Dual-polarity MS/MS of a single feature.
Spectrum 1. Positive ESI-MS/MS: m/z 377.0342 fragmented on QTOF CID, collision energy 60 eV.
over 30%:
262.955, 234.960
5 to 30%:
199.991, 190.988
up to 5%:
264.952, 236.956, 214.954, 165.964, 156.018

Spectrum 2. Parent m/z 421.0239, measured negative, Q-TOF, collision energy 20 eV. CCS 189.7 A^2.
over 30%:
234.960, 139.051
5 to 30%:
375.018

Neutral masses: 376.0269 from 377.0342 as [M+H]+, 376.0257 from 421.0239 as [M+HCOO]-.
FORMULA	C15H12ClF3N2O2S
FRAGMENTS	from the [M+HCOO]- precursor, 375.018 C15H11ClF3N2O2S-, 234.960 C9H3ClF3S-, 139.051 C6H7N2O2-
SMILES	c12cc(C(F)(F)F)ccc1c(Cl)c(C(=O)N1CCC(C(N)=O)C1)s2
NAME	1-[3-chloro-6-(trifluoromethyl)-1-benzothiophene-2-carbonyl]pyrrolidine-3-carboxamide
